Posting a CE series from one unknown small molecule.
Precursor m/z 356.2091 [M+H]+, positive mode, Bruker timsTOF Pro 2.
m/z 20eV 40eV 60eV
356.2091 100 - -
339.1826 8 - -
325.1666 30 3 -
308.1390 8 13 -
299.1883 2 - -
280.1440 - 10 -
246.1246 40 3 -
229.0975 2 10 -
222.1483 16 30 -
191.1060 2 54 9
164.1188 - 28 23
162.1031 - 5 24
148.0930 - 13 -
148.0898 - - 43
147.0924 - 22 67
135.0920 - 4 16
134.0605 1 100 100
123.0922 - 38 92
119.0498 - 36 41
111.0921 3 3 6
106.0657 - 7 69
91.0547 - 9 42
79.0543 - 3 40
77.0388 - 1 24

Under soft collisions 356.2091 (C19H26N5O2+) leads; under hard collisions 134.0605 (C8H8NO+) leads.
Q: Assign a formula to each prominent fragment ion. 325.1666 C18H21N4O2+; 308.1390 C18H18N3O2+; 246.1246 C13H16N3O2+; 164.1188 C9H14N3+; 162.1031 C9H12N3+; 147.0924 C9H11N2+; 135.0920 C8H11N2+; 134.0605 C8H8NO+. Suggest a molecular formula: C19H25N5O2. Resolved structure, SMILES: Cc1nn(C)c(C)c1C1C(NCc2cccc(C(N)=O)c2)CC(=O)N1C.
